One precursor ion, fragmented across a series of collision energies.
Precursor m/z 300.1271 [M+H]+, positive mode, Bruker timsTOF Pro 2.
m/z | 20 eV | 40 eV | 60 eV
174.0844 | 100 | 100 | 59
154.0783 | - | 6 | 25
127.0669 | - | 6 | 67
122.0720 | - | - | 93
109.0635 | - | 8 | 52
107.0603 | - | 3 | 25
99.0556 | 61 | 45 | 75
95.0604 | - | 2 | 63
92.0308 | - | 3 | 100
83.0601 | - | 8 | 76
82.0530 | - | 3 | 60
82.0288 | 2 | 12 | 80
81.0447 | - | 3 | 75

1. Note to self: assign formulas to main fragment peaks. 174.0844 C7H10F2N3+, 107.0603 C6H7N2+, 99.0556 C4H7N2O+, 95.0604 C5H7N2+, 83.0601 C4H7N2+, 82.0530 C4H6N2+, 82.0288 C4H4NO+, 81.0447 C4H5N2+
2. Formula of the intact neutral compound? C12H15F2N5O2
3. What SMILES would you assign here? Cc1cc(NC(=O)C(C)Nc2cnn(CC(F)F)c2)on1
